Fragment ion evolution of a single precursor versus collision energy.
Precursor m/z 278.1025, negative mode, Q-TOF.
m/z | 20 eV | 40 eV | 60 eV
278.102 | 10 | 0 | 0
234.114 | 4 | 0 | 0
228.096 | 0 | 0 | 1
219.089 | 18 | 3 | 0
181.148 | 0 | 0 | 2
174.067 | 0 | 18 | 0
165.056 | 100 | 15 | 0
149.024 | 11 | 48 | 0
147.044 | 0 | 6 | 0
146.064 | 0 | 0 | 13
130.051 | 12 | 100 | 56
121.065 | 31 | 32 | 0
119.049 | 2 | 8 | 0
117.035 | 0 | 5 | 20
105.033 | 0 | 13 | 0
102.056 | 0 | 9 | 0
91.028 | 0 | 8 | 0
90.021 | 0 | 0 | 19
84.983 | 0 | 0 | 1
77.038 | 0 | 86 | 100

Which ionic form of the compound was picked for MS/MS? [M-H]-
Interpreted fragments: 219.089 C12H13NO3-; 174.067 C11H10O2-; 130.051 C5H8NO3-; 121.065 C8H9O-; 117.035 C8H5O-; 105.033 C7H5O-; 77.038 C6H5-
Which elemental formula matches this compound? C14H17NO5
Identify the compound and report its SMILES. COC(C(=O)N1CCOCC1C(=O)O)c1ccccc1
